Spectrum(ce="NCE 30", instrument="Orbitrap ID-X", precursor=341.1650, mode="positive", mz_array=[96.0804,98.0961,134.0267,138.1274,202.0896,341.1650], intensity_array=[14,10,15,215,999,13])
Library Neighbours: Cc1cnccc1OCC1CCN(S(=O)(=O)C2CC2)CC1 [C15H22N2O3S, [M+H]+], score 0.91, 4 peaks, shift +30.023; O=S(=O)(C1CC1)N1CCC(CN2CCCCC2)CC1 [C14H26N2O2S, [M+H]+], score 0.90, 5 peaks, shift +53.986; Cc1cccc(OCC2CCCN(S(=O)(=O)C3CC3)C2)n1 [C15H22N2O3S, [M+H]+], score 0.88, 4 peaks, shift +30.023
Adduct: [M+H]+
Formula: C15H24N4O3S
Fragments: 202.0896 C9H16NO2S+
Smiles: COc1nccnc1N(C)CC1CCN(S(=O)(=O)C2CC2)CC1
